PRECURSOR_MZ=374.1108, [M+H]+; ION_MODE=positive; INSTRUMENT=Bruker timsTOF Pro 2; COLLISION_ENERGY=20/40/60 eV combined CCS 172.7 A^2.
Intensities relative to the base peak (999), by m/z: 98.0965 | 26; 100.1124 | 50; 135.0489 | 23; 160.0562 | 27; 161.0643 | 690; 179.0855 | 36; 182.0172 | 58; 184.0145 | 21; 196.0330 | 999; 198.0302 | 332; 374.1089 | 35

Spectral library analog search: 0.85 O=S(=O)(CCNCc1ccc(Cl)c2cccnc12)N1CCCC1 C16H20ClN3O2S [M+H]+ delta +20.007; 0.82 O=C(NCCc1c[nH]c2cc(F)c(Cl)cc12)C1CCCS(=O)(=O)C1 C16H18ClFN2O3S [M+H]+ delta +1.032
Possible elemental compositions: C17H19N5OS2 (+1.1 ppm), C20H18F2NO2P (-2.1 ppm), C16H21ClFN3O2S (+2.2 ppm), C16H16ClN7O2 (-5.0 ppm), C12H25FN3O3PS2 (-6.4 ppm); 115 CHNOPSFCl formulas within 10 ppm
Elemental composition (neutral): C16H21ClFN3O2S
Major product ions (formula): 196.0330 C10H8ClFN+; 182.0172 C9H6ClFN+; 100.1124 C6H14N+
Can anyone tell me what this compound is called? N-[2-(5-chloro-6-fluoro-1H-indol-3-yl)ethyl]azepane-1-sulfonamide
SMILES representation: O=S(=O)(NCCc1c[nH]c2cc(F)c(Cl)cc12)N1CCCCCC1
